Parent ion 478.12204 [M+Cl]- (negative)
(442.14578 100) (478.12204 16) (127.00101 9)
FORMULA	C23H21N7OS
PRECURSOR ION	C23H21ClN7OS-
GROUPS	amide, benzene ring, pyridine, thiophene, pyrazole
SMILES	Cc1nn(C)c2nc(-c3cccs3)cc(C(=O)NCc3ccccc3Cn3cncn3)c12
INSTRUMENT	Orbitrap ID-X
COLLISION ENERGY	NCE 15
